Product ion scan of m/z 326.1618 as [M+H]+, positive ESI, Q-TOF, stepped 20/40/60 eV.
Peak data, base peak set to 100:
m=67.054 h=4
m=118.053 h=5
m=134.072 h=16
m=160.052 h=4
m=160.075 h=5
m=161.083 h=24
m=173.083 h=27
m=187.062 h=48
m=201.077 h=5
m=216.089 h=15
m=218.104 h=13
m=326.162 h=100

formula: C17H19N5O2
smiles: O=C(CC1C=CCC1)NCC(=O)Nc1ccc(-n2cncn2)cc1
